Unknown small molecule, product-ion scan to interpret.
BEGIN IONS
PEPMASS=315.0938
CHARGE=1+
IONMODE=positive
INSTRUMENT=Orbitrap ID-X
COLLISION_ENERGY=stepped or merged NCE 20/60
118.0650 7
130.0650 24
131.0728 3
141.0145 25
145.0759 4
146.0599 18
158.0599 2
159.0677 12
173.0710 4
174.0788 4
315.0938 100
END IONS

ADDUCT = [M+H]+
NEUTRAL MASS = 314.0867
FORMULA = C17H12F2N2O2
RDBE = 12
GROUPS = amide, benzene ring, pyridine, furan, aryl fluoride
SMILES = O=C(NCc1ccnc(-c2ccco2)c1)c1c(F)cccc1F
